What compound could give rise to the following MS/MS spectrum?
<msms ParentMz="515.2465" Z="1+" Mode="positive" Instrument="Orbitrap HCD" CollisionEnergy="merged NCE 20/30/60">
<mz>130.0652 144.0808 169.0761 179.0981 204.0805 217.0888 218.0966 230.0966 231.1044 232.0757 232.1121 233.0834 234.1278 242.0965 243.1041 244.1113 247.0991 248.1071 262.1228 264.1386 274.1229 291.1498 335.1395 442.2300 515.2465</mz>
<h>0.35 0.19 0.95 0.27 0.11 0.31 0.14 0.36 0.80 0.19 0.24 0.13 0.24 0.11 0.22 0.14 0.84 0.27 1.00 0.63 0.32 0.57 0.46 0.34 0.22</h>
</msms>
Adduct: [M+H]+
Formula: C30H31FN4O3
Class: Alkaloids and derivatives / Harmala alkaloids
Smiles: OC(=O)C1Cc2c([nH]c3ccccc23)C(c2ccc(OC)c(CN3CCN(c4ccccc4F)CC3)c2)N1
Name: trans-Ned 19
